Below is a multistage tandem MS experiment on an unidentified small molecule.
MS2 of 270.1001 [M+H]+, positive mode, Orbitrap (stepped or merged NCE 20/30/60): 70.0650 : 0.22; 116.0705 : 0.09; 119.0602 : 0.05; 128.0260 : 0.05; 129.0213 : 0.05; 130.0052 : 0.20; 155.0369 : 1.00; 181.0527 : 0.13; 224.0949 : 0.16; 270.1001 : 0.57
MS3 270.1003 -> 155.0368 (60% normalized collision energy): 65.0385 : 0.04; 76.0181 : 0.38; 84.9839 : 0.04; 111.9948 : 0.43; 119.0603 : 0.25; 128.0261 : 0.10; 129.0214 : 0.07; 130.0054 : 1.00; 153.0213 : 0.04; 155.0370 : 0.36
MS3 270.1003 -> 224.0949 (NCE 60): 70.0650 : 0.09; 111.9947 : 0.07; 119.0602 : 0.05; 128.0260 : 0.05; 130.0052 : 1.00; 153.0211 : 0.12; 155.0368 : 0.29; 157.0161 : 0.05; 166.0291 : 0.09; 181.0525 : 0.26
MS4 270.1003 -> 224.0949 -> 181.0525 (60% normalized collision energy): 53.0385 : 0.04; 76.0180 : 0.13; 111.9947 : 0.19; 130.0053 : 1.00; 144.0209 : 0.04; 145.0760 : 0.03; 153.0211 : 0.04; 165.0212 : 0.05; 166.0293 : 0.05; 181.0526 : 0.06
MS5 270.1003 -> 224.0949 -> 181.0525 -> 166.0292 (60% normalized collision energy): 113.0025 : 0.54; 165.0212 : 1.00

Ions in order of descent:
C12H17ClN3O2+ -(C5H9NO2)-> C7H8ClN2+
C12H17ClN3O2+ -(CH2O2)-> C11H15ClN3+ -(C2H5N)-> C9H10ClN2+ -(CH3)-> C8H7ClN2+
1. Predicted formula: C12H16ClN3O2
2. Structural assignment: CC(C(=O)O)N1CCN(c2ccc(Cl)cn2)CC1
